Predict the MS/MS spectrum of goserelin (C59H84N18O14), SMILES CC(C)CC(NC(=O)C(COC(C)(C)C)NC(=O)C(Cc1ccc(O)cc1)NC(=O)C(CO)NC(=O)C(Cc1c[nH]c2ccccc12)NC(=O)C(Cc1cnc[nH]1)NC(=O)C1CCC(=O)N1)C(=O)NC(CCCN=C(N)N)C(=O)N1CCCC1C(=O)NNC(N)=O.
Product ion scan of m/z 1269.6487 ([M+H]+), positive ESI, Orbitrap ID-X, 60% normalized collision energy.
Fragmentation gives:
70.0650		40 <C4H8N+>,
110.0709		74 <C5H8N3+>,
176.0815		46,
221.1031		100 <C10H13N4O2+>
